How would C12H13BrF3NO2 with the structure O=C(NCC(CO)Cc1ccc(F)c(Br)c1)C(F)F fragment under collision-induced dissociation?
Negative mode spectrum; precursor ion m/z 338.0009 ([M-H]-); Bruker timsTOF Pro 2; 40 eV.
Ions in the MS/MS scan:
94.0112:999 78.9193:735 228.9672:117 338.0019:54 149.0393:22
